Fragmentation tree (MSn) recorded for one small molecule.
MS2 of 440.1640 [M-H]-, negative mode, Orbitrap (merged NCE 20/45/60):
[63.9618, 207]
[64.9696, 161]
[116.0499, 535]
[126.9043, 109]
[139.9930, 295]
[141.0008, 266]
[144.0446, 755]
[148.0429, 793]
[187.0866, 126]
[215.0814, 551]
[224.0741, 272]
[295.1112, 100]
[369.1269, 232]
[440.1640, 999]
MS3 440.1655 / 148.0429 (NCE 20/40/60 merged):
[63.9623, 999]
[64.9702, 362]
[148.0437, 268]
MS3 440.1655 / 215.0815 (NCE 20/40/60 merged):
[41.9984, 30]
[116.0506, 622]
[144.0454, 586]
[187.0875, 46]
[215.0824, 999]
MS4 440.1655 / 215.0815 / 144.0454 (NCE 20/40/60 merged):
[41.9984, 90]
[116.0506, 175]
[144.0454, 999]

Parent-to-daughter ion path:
C23H26N3O4S-, minus C18H16N2O2 gives C5H10NO2S-
C23H26N3O4S-, minus C11H15NO2S gives C12H11N2O2-, minus C3H5NO gives C9H6NO-
formula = C23H27N3O4S
smiles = CCNC(=O)C1Cc2ccccc2N1C(=O)c1ccc(S(=O)(=O)N2CCCCC2)cc1
